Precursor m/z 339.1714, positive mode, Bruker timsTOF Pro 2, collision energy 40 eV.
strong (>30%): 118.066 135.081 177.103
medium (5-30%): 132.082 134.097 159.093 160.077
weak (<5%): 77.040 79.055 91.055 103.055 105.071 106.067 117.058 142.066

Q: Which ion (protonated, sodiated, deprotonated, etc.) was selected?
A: [M+H]+
Q: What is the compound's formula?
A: C20H22N2O3
Q: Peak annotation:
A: 177.103 C10H13N2O+, 135.081 C9H11O+, 118.066 C8H8N+
Q: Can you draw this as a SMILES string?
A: CC1CN(C(=O)Cc2ccc(OC)cc2C)c2ccccc2C(=O)N1
